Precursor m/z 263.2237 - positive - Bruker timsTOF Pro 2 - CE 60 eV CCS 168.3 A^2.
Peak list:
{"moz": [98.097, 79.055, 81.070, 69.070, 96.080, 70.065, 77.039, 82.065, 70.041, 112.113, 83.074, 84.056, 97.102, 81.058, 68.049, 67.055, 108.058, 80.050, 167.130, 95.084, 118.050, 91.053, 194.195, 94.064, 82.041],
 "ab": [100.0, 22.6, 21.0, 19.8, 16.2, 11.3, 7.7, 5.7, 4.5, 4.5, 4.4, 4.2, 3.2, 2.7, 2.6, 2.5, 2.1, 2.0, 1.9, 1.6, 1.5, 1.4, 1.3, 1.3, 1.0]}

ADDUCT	[M+H]+
NEUTRAL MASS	262.2157
PRECURSOR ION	C15H27N4+
FRAGMENTS	98.097 C6H12N+; 81.070 C6H9+; 79.055 C6H7+
FORMULA	C15H26N4
RDBE	5
GROUPS	tertiary amine, piperidine
SMILES	c1ncn(CC2CCCN(CC3CCCCC3)C2)n1
